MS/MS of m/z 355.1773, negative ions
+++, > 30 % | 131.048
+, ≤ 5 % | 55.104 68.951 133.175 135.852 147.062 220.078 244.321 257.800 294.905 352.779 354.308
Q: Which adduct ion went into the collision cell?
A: [M-H]-
Q: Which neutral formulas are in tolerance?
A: C19H24N4O3 (-0.7 ppm), C14H27F3N4OS (-3.3 ppm), C17H29N2O4P (-5.4 ppm), C15H20N10O (+6.8 ppm); 51 CHNOPSFCl formulas within 10 ppm
Q: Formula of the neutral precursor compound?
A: C19H24N4O3
Q: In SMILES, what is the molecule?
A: c1c(C(=O)NC2CC(=O)N(C3CC3)C2c2ccnn2C)oc(CC)c1C
Q: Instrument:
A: Bruker timsTOF Pro 2
Q: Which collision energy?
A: 60 eV
Q: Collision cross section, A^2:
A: 211.1
